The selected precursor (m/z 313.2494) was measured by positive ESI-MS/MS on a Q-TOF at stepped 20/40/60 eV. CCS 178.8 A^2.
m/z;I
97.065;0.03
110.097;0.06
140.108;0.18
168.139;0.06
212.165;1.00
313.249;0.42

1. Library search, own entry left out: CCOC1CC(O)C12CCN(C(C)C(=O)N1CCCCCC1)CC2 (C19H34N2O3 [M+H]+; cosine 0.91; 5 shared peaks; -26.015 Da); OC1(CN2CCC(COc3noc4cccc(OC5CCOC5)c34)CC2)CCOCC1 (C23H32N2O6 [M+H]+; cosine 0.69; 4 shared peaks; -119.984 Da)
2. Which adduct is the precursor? [M+H]+
3. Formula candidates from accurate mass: C17H32N2O3 (+2.7 ppm), C15H29FN6 (-5.3 ppm), C17H32F4 (-6.1 ppm), C12H30F2N6O (-8.9 ppm); 5 CHNOPSFCl formulas within 10 ppm
4. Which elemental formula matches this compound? C17H32N2O3
5. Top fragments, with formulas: 212.165 C12H22NO2+; 168.139 C10H18NO+; 140.108 C8H14NO+; 110.097 C7H12N+; 97.065 C6H9O+
6. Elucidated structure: CCOC1CC(O)C12CCN(C(C)C(=O)N(C)C(C)C)CC2
